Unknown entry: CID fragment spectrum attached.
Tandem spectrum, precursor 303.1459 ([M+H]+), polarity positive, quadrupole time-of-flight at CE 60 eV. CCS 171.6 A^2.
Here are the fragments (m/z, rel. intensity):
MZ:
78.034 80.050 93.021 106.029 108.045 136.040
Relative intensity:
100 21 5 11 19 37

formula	C15H18N4O3
name	2-methoxy-3-[4-(3-methyl-1,2,4-oxadiazol-5-yl)piperidine-1-carbonyl]pyridine
smiles	C1(c2nc(C)no2)CCN(C(=O)c2cccnc2OC)CC1
